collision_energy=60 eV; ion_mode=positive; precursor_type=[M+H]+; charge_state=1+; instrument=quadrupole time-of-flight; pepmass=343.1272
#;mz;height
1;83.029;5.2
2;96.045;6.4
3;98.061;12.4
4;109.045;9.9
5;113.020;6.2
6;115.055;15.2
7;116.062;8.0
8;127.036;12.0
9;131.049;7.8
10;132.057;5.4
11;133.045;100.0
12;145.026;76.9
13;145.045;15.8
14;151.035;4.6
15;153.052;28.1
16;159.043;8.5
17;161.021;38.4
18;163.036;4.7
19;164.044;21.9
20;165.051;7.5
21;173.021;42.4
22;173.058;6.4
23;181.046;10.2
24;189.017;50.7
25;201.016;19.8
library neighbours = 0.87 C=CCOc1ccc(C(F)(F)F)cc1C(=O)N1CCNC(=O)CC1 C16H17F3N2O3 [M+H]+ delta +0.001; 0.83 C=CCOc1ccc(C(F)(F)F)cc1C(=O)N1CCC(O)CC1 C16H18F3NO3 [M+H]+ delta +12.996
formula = C16H17F3N2O3
precursor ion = C16H18F3N2O3+
fragments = 189.017 C8H4F3O2+; 173.021 C8H4F3O+; 161.021 C7H4F3O+; 153.052 C9H7F2+; 145.026 C7H4F3+
groups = amide, benzene ring, pyrrolidine, trifluoromethyl
smiles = C=CCOc1ccc(C(F)(F)F)cc1C(=O)N1CCC(C(N)=O)C1
